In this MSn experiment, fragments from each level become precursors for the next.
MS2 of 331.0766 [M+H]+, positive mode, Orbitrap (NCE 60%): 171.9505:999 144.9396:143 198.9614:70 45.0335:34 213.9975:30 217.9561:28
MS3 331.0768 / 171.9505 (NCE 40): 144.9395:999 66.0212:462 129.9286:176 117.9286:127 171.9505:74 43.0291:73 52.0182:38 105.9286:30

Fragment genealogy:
C12H20BrN4O2+, minus C8H17NO2 gives C4H3BrN3+
Formula: C12H19BrN4O2
Smiles: COCCCNC(=O)c1nc(NC(C)C)ncc1Br
